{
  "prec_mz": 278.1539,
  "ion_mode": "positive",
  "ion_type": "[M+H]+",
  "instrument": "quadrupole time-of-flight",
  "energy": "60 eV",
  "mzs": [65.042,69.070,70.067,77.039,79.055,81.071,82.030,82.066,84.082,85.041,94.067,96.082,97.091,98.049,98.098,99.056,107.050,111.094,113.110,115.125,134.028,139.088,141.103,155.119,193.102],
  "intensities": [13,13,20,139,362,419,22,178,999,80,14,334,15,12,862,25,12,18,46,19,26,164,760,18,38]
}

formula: C11H23N3O3S
smiles: CCCNC(=O)N1CCCCC1CNS(C)(=O)=O
